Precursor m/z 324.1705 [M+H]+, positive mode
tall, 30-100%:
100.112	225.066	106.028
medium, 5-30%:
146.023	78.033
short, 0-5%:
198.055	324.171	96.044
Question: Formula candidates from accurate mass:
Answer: C19H21N3O2 (-0.5 ppm), C11H23ClFN7O (-1.4 ppm), C16H25ClF3N (+1.4 ppm), C14H22ClN7 (+2.2 ppm), C16H22FN3O3 (-4.0 ppm); 14 CHNOPSFCl formulas within 5 ppm
Question: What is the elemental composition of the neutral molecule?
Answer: C19H21N3O2
Question: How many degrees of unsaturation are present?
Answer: 11
Question: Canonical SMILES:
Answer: CC1CCN(C(=O)c2ccccc2NC(=O)c2cccnc2)CC1
Question: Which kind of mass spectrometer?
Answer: Orbitrap ID-X
Question: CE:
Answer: stepped or merged NCE 15/20/60
